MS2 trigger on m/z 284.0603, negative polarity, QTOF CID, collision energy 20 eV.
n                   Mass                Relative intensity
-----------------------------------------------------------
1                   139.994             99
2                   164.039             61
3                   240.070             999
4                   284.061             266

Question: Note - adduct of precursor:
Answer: [M-H]-
Question: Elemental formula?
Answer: C12H15NO5S
Question: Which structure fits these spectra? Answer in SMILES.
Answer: CC1COCCN1S(=O)(=O)c1ccc(C(=O)O)cc1
